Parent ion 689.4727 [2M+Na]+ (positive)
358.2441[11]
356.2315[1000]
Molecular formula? C19H31N3O2. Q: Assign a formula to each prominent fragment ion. 356.2315 C19H31N3NaO2+. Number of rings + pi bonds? 6. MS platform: Bruker timsTOF Pro 2. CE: 40 eV. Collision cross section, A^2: 267.3.
